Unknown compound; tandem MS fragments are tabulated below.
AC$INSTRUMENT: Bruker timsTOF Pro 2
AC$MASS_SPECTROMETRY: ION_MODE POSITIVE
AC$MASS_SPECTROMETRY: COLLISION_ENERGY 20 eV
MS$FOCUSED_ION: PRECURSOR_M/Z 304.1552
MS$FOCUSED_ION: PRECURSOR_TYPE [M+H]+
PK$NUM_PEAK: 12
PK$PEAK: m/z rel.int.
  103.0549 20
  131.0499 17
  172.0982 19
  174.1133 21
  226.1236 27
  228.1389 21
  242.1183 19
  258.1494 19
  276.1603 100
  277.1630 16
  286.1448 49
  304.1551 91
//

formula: C17H21NO4
groups: carboxylic acid; amide; methoxy; benzene ring; piperidine
smiles: C(=O)(O)C1(COC)CCCN(C(=O)C2Cc3ccccc32)C1
